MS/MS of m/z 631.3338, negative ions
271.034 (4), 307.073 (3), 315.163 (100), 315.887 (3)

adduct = [2M-H]-
formula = C17H21FN4O
fragments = 315.163 C17H20FN4O-
instrument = Bruker timsTOF Pro 2
collision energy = 20 eV
ccs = 239.8
